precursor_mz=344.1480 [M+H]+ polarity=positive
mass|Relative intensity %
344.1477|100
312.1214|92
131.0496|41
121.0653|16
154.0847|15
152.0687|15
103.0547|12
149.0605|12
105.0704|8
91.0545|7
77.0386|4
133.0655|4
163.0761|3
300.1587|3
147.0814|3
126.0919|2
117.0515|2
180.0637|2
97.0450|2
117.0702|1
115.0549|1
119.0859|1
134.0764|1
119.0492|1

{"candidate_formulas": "C12H18FN7O4 (+0.9 ppm), C10H20F3N7OS (+1.5 ppm), C17H20F3NO3 (+3.5 ppm), C10H23FN5O5P (-4.0 ppm); 52 CHNOPSFCl formulas within 10 ppm", "formula": "C17H20F3NO3", "precursor_ion": "C17H21F3NO3+", "neutral_losses": "CH4O (methanol) to 312.1214", "smiles": "C1(C(F)(F)F)CCCN(C(=O)CCc2ccc(C(=O)OC)cc2)C1", "instrument": "Bruker timsTOF Pro 2", "collision_energy": "stepped 20/40/60 eV", "ccs": "178.1"}
